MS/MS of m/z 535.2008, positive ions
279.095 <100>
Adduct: [2M+Na]+
Formula: C11H16N2O5
Fragments: 279.095 C11H16N2NaO5+
Rdbe: 5
Instrument: Bruker timsTOF Pro 2
Collision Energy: 20 eV
Ccs: 208.9
